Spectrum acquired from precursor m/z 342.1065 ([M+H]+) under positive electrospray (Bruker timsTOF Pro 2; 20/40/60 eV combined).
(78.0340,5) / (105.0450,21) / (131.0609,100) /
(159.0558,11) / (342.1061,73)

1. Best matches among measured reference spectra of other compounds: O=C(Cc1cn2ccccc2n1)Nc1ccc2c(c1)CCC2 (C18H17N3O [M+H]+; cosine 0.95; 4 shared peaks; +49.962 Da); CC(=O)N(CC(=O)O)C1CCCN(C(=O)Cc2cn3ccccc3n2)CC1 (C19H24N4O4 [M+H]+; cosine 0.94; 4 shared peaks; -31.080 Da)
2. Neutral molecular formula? C15H14F3N3O3
3. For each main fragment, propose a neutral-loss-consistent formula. 159.0558 C9H7N2O+, 131.0609 C8H7N2+
4. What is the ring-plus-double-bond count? 9
5. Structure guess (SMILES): O=C(O)C1CN(C(=O)Cc2cn3ccccc3n2)CC1C(F)(F)F
